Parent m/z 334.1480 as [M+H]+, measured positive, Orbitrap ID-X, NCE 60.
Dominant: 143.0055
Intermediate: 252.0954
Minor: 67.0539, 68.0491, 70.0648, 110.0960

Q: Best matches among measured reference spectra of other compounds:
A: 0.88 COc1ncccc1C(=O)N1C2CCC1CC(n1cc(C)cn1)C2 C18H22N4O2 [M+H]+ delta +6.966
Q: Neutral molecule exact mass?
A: 333.1408
Q: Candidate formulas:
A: C18H21ClFN3 (-0.2 ppm), C13H18F3N5O2 (-1.6 ppm), C16H20FN5S (-4.9 ppm); 21 CHNOPSFCl formulas within 5 ppm
Q: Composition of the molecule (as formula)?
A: C18H21ClFN3
Q: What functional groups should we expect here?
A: tertiary amine, benzene ring, piperidine, pyrrolidine, pyrazole, aryl fluoride, aryl chloride
Q: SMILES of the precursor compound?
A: c1(C)cnn(C2CC3CCC(C2)N3Cc2c(F)cccc2Cl)c1
